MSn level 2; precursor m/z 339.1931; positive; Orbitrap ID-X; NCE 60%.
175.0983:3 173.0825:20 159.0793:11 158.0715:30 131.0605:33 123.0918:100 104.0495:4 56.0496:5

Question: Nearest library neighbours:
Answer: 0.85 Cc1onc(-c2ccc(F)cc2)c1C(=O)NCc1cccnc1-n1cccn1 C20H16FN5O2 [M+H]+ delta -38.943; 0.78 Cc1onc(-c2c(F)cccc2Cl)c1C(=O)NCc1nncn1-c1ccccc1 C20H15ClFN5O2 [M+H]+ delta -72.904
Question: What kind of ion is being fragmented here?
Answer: [M+H]+
Question: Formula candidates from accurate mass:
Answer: C20H25F3O (+0.2 ppm), C16H31ClO5 (-0.5 ppm), C18H22N6O (+0.9 ppm), C16H32FO2PS (+4.0 ppm), C17H27ClN4O (-4.5 ppm); 20 CHNOPSFCl formulas within 5 ppm
Question: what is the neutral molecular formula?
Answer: C18H22N6O
Question: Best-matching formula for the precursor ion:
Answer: C18H23N6O+
Question: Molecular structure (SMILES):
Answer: Cc1nn(C)c(C)c1CCC(=O)NCc1ccc(-n2ccnc2)nc1
